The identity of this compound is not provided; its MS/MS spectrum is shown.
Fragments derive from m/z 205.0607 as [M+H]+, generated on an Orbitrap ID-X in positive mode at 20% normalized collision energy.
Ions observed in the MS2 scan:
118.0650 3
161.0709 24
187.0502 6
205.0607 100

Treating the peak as [M+H]+ leaves a neutral of 205.0607 - 1.0073 = 204.0534 Da.
6 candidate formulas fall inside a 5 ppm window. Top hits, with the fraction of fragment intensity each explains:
C10H8N2O3 -0.3 ppm, 100%
C8H10F2N2S +0.7 ppm, 10%
C7H12ClF3O +2.7 ppm, 0%
C6H12F3O2P +3.5 ppm, 0%
C5H9ClN6O +3.9 ppm, 0%
Peak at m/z 161.0709: consistent with C9H9N2O+ from C10H8N2O3, impossible for C8H10F2N2S.
Best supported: C10H8N2O3, mass error -0.3 ppm, RDBE 8.
Peak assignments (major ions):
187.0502 C10H7N2O2+, loss of water (H2O)
161.0709 C9H9N2O+, loss of carbon dioxide (CO2)
Note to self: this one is O=C(O)c1ccc(-n2cc[nH]c2=O)cc1, C10H8N2O3.
